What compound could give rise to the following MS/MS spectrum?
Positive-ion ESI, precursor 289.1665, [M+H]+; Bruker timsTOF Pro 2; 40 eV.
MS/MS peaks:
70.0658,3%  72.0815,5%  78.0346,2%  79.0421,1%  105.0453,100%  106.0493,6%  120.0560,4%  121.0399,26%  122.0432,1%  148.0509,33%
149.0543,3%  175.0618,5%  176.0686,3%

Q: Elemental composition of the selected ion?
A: C15H21N4O2+
Q: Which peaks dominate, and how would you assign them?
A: 148.0509 C7H6N3O+; 121.0399 C6H5N2O+; 105.0453 C6H5N2+
Q: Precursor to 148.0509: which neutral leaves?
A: C8H15NO
Q: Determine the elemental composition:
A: C15H20N4O2
Q: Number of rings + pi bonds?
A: 8
Q: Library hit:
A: 2-methyl-N-{2-methyl-1-[3-(pyridin-4-yl)-1,2,4-oxadiazol-5-yl]propyl}propanamide
Q: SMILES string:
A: CC(C)C(=O)NC(c1nc(-c2ccncc2)no1)C(C)C
